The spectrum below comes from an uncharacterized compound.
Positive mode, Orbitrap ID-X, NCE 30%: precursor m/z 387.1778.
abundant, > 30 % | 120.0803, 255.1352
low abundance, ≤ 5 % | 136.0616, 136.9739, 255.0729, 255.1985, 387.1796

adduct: [M+H]+
neutral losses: C5H8O4 (an anhydropentose) to 255.1352
formula: C18H22N6O4
name: APNEA
smiles: C1(n2cnc3c(NCCc4ccc(N)cc4)ncnc32)OC(CO)C(O)C1O
